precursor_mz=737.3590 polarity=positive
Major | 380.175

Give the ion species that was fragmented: [2M+Na]+. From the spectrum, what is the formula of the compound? C23H23N3O. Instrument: Bruker timsTOF Pro 2. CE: 40 eV. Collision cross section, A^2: 267.0.
